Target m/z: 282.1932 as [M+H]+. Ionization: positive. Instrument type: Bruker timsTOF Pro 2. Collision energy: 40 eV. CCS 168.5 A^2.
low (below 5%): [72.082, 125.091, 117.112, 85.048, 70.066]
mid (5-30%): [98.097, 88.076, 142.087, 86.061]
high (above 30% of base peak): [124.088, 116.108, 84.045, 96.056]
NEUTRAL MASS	281.1852
PRECURSOR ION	C13H24N5O2+
FRAGMENTS	124.088 C6H10N3+, 116.108 C6H14NO+, 98.097 C6H12N+, 96.056 C4H6N3+, 84.045 C4H6NO+
FORMULA	C13H23N5O2
RDBE	5
GROUPS	urea
SMILES	CCn1nc(C)c(CNC(=O)N2CCCOCC2C)n1
